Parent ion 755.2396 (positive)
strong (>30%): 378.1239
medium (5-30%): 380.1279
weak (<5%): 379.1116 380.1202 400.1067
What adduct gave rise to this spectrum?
[2M+H]+
What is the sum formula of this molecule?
C16H19N5O4S
MS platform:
Bruker timsTOF Pro 2
Collision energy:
20 eV
CCS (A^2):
252.7
